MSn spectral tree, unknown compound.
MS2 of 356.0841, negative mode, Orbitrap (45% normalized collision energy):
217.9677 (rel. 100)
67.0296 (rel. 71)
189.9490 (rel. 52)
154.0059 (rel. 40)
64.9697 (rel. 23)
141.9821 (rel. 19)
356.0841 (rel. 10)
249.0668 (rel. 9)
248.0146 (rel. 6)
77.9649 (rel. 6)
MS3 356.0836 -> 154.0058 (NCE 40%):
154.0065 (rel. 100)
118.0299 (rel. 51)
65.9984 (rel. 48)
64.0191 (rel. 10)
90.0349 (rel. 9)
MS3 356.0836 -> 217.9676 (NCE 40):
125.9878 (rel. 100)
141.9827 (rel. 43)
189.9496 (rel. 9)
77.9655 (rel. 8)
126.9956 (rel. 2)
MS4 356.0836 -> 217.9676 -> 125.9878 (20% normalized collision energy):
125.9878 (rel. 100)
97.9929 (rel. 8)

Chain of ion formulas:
C15H19ClN3O3S- -(C8H14N2)-> C7H5ClNO3S- -(CH2NO2S)-> C6H3ClO-
- By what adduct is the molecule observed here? [M-H]-
- What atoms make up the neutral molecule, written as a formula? C15H20ClN3O3S
- Connectivity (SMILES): CCCOc1cc(S(=O)(=O)NCCCn2ccnc2)ccc1Cl
